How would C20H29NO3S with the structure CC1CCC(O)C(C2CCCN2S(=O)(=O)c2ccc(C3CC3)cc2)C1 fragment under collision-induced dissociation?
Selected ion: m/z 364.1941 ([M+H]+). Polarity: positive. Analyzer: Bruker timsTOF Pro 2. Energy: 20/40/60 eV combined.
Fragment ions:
Intense, over 30% at m/z 91.054, 115.055, 117.070, 181.032, 250.090, 346.184.
Moderate, 5 to 30% at m/z 149.133.
Ion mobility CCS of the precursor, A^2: 186.2
